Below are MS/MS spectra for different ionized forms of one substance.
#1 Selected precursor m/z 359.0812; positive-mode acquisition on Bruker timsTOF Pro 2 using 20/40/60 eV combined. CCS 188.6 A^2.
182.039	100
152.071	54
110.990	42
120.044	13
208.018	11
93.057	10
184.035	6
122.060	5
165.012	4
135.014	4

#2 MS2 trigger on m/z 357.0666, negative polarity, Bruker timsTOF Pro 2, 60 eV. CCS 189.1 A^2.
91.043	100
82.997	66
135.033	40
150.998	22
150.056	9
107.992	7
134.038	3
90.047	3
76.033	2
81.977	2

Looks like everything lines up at 358.0739 from 359.0812 as [M+H]+; 358.0739 from 357.0666 as [M-H]- neutral.
Formula: C16H14N4O4S
Fragments: from the [M-H]- precursor, 150.998 C6H3N2OS-, 150.056 C8H8NO2-, 91.043 C6H5N-, 90.047 C7H6-, 82.997 C4H3S-
Smiles: O(C)C(=O)c1ccc(NC(=O)NCc2noc(-c3cccs3)n2)cc1
Name: methyl 4-[({[5-(thiophen-2-yl)-1,2,4-oxadiazol-3-yl]methyl}carbamoyl)amino]benzoate
